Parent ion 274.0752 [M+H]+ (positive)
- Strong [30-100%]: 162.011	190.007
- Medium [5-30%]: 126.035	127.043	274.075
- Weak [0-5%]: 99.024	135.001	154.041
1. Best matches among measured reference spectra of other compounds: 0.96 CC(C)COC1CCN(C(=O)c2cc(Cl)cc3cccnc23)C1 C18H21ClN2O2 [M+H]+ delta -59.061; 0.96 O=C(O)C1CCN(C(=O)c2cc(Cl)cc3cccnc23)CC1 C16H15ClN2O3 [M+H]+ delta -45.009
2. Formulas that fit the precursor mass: C11H15NO5S (+3.0 ppm), C14H12ClN3O (+3.8 ppm), C9H17F2NO2S2 (+3.8 ppm), C7H14F2N3O4P (-3.9 ppm), C12H8FN5O2 (+6.3 ppm); 31 CHNOPSFCl formulas within 10 ppm
3. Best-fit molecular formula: C14H12ClN3O
4. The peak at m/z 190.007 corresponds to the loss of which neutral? C4H8N2
5. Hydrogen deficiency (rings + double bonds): 10
6. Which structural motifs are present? amide, nitrile, benzene ring, pyridine, aryl chloride
7. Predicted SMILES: c1cnc2c(C(=O)N(C)CCC#N)cc(Cl)cc2c1
8. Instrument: Bruker timsTOF Pro 2
9. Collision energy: 20/40/60 eV combined
